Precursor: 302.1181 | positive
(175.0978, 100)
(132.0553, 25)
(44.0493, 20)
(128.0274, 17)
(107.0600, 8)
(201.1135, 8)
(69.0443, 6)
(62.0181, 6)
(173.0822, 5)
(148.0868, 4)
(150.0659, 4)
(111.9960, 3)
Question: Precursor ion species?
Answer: [M+H]+
Question: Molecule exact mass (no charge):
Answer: 301.1110
Question: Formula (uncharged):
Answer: C13H15N7S
Question: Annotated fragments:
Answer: 201.1135 C11H13N4+, 175.0978 C9H11N4+, 173.0822 C9H9N4+, 132.0553 C7H6N3+, 128.0274 C4H6N3S+, 111.9960 C3H2N3S+, 44.0493 C2H6N+
Question: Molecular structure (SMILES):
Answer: Cn1ccc2c(N3CCN(c4cnsn4)CC3)ncnc21
Question: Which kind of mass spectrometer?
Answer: Orbitrap ID-X
Question: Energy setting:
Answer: NCE 60
